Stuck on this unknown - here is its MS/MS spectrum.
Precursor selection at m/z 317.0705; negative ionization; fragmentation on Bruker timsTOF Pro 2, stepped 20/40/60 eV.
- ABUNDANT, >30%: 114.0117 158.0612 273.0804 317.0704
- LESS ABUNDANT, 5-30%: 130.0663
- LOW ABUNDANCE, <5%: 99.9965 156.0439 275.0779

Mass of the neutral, [M-H]- basis: 317.0705 + 1.0073 = 318.0778 Da
Accurate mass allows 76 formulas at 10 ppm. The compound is C16H15ClN2O3 (+2.1 ppm, 10 rings plus double bonds).
Assign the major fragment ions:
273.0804 C15H14ClN2O-, loss of carbon dioxide (CO2)
158.0612 C10H8NO-, loss of C6H6ClNO2
130.0663 C9H8N-, loss of C7H6ClNO3
114.0117 C5H5ClN-, loss of C11H9NO3
99.9965 C4H3ClN-, loss of C12H11NO3
Pieces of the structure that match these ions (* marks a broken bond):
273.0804 *C1Cc2ccccc2CN1C(=O)c1cc(Cl)cn1C
130.0663 *C1Cc2ccccc2CN1*
114.0117 *c1cc(Cl)cn1C
99.9965 *c1cc(Cl)cn1*
Answer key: 2-(4-chloro-1-methyl-1H-pyrrole-2-carbonyl)-1,2,3,4-tetrahydroisoquinoline-3-carboxylic acid (C16H15ClN2O3); SMILES Cn1cc(Cl)cc1C(=O)N1Cc2ccccc2CC1C(=O)O
